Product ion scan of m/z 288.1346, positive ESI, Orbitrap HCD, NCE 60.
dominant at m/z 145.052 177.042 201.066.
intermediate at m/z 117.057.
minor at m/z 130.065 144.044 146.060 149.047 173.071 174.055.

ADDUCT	[M+H]+
FORMULA	C15H17N3O3
SMILES	C(=O)(NCC(=O)NC(C)C)c1ccnc(-c2ccco2)c1
